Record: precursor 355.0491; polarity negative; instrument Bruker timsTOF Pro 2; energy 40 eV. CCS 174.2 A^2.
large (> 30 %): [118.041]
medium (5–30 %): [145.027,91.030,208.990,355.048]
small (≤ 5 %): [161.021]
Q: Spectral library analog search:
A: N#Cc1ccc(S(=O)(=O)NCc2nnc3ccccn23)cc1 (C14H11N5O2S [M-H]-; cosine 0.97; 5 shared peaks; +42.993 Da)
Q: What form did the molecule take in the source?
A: [M-H]-
Q: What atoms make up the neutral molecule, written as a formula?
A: C14H11F3N4O2S
Q: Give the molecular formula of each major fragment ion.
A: 208.990 C7H4F3O2S-, 145.027 C7H4F3-, 118.041 C6H4N3-
Q: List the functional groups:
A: sulfonamide; benzene ring; pyridine; trifluoromethyl
Q: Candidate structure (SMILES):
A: O=S(=O)(NCc1nnc2ccccn12)c1ccc(C(F)(F)F)cc1
